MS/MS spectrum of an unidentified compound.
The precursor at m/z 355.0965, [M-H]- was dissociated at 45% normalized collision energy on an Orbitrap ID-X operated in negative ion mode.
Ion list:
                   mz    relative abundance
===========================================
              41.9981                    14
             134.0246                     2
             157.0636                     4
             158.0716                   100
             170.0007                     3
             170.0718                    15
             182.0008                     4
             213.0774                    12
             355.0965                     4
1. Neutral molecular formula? C18H17ClN4O2
2. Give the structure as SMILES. COc1cc(Cl)cc(C(=O)NCCc2nc(-c3ccccc3)n[nH]2)c1
